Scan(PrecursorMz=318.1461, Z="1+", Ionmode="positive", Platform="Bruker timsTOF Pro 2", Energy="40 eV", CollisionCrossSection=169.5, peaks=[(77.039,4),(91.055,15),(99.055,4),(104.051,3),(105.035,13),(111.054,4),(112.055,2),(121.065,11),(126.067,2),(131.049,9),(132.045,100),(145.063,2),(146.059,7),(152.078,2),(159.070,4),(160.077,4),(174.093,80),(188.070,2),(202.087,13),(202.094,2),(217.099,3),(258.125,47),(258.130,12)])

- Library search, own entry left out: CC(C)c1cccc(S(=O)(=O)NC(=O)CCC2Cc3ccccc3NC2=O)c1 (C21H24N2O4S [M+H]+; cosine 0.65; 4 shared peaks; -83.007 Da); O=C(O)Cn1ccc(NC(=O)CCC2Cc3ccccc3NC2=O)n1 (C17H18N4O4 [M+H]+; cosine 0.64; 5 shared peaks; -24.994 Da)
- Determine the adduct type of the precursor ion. [M+H]+
- Molecular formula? C16H19N3O4
- Canonical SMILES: COC(C(=O)N1CCOC(c2nnc(C)o2)C1)c1ccccc1
